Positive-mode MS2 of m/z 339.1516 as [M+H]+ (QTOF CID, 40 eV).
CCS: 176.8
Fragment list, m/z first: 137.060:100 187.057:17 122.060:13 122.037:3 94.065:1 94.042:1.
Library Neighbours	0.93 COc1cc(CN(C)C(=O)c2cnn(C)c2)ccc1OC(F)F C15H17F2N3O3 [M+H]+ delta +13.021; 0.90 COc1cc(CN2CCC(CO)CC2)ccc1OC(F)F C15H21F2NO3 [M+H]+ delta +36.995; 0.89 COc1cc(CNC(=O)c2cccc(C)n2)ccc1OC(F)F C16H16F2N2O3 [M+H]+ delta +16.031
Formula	C17H20F2N2O3
Fragments	187.057 C9H9F2O2+; 137.060 C8H9O2+; 122.060 C7H8NO+
Smiles	COc1cc(CN(C)C(=O)c2[nH]c(C)cc2C)ccc1OC(F)F
